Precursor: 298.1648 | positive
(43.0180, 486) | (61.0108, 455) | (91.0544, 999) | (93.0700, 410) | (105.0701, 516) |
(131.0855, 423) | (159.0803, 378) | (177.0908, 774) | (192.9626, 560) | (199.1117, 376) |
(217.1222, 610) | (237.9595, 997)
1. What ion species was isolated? [M+NH4]+
2. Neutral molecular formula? C15H20O5
3. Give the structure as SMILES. C=C1C(=O)OC2OC3(C)CCC4C(C)CCC1C24OO3
4. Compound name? Artemisitene
5. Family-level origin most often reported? Asteraceae
6. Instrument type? Orbitrap ID-X
7. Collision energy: merged NCE 15/20/60
